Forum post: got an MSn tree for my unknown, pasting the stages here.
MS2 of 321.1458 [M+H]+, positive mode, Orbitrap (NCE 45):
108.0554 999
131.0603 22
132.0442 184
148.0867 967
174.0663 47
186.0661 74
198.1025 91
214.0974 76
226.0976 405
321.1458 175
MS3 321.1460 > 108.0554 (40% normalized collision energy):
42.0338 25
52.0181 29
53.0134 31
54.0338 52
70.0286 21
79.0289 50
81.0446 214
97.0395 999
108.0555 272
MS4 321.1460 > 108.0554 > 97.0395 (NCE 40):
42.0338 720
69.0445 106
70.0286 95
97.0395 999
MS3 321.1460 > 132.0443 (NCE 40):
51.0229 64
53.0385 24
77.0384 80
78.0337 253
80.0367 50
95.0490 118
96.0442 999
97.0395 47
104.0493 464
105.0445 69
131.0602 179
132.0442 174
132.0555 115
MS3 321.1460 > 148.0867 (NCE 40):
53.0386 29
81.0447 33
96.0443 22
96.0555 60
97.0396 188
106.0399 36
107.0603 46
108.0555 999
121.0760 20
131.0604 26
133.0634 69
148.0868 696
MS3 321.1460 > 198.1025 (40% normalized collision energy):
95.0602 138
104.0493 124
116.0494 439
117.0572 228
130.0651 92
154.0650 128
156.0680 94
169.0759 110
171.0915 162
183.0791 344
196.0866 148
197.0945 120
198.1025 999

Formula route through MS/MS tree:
C17H17N6O+ -(C12H11N3O)-> C5H6N3+
C17H17N6O+ -(C9H11N5)-> C8H6NO+
C17H17N6O+ -(C9H7N3O)-> C8H10N3+
C17H17N6O+ -(C5H5N3O)-> C12H12N3+
1. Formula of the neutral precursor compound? C17H16N6O
2. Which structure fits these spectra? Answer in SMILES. O=c1ccc(-c2ccncc2)nn1CC1CN(c2ncccn2)C1
